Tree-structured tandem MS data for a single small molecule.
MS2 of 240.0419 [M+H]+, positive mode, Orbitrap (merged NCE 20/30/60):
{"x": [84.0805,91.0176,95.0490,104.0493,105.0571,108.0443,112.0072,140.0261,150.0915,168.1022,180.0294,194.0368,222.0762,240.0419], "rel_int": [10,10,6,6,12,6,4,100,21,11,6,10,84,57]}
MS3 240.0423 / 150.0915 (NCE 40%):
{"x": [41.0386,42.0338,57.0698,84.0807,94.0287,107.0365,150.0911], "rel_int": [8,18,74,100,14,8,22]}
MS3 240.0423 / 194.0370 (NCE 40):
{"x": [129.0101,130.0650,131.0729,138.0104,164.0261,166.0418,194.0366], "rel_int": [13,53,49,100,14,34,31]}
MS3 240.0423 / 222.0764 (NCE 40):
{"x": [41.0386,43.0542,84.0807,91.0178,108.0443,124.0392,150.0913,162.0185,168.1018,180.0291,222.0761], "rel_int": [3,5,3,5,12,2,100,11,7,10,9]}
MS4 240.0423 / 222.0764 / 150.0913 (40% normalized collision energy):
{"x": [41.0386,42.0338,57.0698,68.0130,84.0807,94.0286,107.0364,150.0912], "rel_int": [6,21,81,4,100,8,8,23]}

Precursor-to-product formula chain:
C11H11ClNO3+, minus CH2O2 gives C10H9ClNO+
- What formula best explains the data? C11H10ClNO3
- Top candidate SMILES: c1(N2CC(C(=O)O)CC2=O)cccc(Cl)c1
